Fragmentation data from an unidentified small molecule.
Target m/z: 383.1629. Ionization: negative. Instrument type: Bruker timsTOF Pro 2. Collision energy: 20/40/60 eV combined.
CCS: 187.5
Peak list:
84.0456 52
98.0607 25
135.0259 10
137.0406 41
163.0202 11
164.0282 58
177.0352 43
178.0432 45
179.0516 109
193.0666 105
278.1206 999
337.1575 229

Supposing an [M+HCOO]- ion, M works out to 383.1629 - 44.9982 = 338.1647 Da.
The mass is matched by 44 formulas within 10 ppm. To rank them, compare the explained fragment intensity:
C17H23FN2O4 +1.5 ppm, 100%
C18H19FN6 -2.4 ppm, 100%
C20H22N2O3 +4.9 ppm, 100%
C18H24F2N2S +5.5 ppm, 100%
Peak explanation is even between C17H23FN2O4 and C18H19FN6. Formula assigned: C17H23FN2O4 (+1.5 ppm, RDBE 7).
Identify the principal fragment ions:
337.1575 C17H22FN2O4-, loss of formic acid from the adduct (CH2O2)
278.1206 C15H17FNO3-, loss of C3H7NO3
193.0666 C11H10FO2-, loss of C7H14N2O4
179.0516 C10H8FO2-, loss of C8H16N2O4
178.0432 C10H7FO2-, loss of C8H17N2O4
164.0282 C9H5FO2-, loss of C9H19N2O4
84.0456 C4H6NO-, loss of C14H18FNO5
Substructures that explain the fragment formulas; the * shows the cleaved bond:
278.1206 *C1(O)CCCN(C(=O)CCc2ccc(OC)c(F)c2)C1
179.0516 *C(=O)CCc1ccc(OC)c(F)c1
164.0282 *Oc1ccc(CCC(*)=O)cc1F
Structure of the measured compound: 2-{1-[3-(3-fluoro-4-methoxyphenyl)propanoyl]-3-hydroxypiperidin-3-yl}acetamide, C17H23FN2O4, C1CN(C(=O)CCc2ccc(OC)c(F)c2)CC(O)(CC(N)=O)C1.
